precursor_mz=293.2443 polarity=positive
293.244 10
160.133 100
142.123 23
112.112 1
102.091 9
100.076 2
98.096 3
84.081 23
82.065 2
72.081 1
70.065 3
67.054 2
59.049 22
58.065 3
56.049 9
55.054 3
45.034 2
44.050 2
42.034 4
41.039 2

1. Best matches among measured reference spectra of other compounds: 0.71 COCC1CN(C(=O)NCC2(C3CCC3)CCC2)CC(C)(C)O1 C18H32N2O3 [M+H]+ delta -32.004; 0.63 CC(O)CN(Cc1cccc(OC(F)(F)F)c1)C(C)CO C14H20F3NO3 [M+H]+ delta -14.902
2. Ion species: [M+H]+
3. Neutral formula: C14H32N2O4
4. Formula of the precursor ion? C14H33N2O4+
5. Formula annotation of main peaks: 160.133 C8H18NO2+; 142.123 C8H16NO+; 102.091 C5H12NO+; 84.081 C5H10N+; 59.049 C3H7O+; 58.065 C3H8N+; 56.049 C3H6N+; 42.034 C2H4N+
6. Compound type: Amines
7. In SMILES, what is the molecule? CC(O)CN(CCN(CC(C)O)CC(C)O)CC(C)O
8. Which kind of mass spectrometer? Orbitrap ID-X, MSn scans merged into one pseudo-MS2
9. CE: stepped or merged NCE 20/30/40/60
